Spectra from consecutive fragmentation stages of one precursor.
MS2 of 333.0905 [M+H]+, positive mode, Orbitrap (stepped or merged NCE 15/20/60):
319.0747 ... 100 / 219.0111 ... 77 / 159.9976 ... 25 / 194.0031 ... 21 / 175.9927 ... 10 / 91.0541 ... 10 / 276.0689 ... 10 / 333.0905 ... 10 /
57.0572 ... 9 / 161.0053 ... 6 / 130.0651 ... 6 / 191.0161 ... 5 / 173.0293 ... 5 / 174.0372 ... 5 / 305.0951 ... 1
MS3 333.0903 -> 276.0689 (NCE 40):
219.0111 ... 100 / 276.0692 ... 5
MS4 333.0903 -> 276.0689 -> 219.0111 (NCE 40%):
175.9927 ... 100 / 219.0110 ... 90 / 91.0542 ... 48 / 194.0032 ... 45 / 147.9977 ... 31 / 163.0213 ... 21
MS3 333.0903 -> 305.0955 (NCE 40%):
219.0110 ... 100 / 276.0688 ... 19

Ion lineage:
C16H17N2O4S+ -(C2H3NO)-> C14H14NO3S+ -(C3H7N)-> C11H7O3S+
C16H17N2O4S+ -(CO)-> C15H17N2O3S+
- Candidate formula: C16H16N2O4S
- Give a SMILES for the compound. COC(=O)c1cccc2sc(C(=O)N3CC(=O)NC(C)C3)cc12
